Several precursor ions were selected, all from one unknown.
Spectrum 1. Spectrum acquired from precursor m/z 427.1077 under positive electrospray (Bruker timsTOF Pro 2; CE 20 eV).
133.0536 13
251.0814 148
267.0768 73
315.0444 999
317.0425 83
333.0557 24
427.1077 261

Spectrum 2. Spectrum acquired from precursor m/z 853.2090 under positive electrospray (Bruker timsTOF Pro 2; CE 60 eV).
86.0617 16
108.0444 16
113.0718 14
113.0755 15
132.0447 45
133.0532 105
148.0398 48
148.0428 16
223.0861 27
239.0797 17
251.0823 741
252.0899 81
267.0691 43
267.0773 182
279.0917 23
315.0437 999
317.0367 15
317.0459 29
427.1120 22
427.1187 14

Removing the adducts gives 426.1004 from 427.1077 as [M+H]+, 426.1009 from 853.2090 as [2M+H]+.
FORMULA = C20H18N4O5S
FRAGMENTS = from the [M+H]+ precursor, 315.0444 C15H11N2O4S+, 251.0814 C15H11N2O2+
SMILES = Cc1noc(NS(=O)(=O)c2ccc(NC(=O)COc3ccccc3C#N)cc2)c1C
